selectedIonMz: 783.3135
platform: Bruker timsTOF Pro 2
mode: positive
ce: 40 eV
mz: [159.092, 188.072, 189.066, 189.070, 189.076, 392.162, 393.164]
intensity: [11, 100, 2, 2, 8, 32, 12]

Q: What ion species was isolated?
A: [2M+H]+
Q: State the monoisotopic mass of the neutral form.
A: 391.1532
Q: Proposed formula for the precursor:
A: C44H43N6O8+
Q: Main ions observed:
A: 392.162 C22H22N3O4+, 188.072 C11H10NO2+, 159.092 C10H11N2+
Q: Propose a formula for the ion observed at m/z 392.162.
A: C22H22N3O4+
Q: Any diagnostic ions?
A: 159.092 = tryptophan immonium
Q: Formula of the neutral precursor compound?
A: C22H21N3O4
Q: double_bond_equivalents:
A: 14
Q: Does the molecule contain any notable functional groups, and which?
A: carboxylic acid, amide, lactam, benzene ring, indole
Q: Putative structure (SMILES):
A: O=C(NC(Cc1c[nH]c2ccccc12)C(=O)O)c1ccc(N2CCCC2=O)cc1
